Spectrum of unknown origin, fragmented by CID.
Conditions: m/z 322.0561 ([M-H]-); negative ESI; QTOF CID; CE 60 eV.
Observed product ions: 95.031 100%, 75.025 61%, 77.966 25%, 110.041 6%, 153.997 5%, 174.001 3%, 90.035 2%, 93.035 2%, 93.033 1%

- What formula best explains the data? C15H14FNO4S
- Structure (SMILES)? O=C(O)C(Cc1ccccc1)NS(=O)(=O)c1ccccc1F
